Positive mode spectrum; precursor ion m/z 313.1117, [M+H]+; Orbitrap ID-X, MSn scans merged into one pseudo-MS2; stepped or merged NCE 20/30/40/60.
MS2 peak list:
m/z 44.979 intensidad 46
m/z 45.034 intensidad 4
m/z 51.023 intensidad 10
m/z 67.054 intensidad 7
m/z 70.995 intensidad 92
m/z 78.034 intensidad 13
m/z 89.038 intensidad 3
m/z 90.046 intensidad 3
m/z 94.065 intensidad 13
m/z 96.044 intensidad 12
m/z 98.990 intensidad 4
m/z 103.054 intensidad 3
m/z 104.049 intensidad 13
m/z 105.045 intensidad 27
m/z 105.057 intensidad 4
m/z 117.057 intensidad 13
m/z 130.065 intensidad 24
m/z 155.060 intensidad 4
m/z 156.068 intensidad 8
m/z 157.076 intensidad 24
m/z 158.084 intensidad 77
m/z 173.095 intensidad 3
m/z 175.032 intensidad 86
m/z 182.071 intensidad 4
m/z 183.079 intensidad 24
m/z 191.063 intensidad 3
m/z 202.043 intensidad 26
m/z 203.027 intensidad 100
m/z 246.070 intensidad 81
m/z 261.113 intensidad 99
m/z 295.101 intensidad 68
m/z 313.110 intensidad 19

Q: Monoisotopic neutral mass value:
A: 312.1045
Q: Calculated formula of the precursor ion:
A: C16H17N4OS+
Q: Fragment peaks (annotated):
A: 295.101 C16H15N4S+, 246.070 C12H12N3OS+, 203.027 C10H7N2OS+, 202.043 C10H8N3S+, 175.032 C9H7N2S+
Q: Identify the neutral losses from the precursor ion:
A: H2O (water) to 295.101
Q: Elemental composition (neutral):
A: C16H16N4OS
Q: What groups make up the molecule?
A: amide, pyridine, thiazole
Q: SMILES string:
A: O=C(Cc1csc(-c2ccccn2)n1)NCCn1cccc1
